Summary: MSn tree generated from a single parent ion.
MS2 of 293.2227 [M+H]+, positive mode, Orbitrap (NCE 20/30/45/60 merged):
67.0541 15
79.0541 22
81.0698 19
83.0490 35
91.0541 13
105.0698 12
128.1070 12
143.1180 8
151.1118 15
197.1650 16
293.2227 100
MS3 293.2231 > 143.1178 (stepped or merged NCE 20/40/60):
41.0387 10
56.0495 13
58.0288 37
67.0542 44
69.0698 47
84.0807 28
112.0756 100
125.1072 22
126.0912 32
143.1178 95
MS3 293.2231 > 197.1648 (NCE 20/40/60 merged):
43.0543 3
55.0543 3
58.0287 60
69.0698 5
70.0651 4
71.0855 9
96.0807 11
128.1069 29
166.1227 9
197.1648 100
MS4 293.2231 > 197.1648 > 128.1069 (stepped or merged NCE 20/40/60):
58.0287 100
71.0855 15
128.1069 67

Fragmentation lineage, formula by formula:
C17H29N2O2+ -(C10H14O)-> C7H15N2O+
C17H29N2O2+ -(C6H8O)-> C11H21N2O+ -(C4H7N)-> C7H14NO+
- Formula: C17H28N2O2
- SMILES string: CNC(=O)C1CCCC1NC1C2CCOC2C12CCCC2
